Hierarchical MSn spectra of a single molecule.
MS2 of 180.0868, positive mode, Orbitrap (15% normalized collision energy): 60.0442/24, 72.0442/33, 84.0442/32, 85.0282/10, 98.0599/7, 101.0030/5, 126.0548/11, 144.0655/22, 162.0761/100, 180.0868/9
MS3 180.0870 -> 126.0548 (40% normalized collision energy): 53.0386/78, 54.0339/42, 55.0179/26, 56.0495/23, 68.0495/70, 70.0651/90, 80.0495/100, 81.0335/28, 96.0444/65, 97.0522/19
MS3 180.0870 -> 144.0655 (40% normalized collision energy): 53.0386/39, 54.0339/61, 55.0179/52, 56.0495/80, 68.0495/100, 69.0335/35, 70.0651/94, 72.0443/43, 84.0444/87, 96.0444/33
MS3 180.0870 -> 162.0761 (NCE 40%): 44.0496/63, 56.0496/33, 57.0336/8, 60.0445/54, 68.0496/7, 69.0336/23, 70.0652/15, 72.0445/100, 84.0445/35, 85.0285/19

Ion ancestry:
C6H14NO5+ -(H6O3)-> C6H8NO2+
C6H14NO5+ -(H4O2)-> C6H10NO3+
C6H14NO5+ -(H2O)-> C6H12NO4+
Adduct	[M+H]+
Formula	C6H13NO5
Class	Organic oxygen compounds > Organooxygen compounds > Carbohydrates and carbohydrate conjugates
Smiles	NC1C(O)OC(CO)C(O)C1O
Name	2-Amino-2-Deoxy-D-Glucopyranose
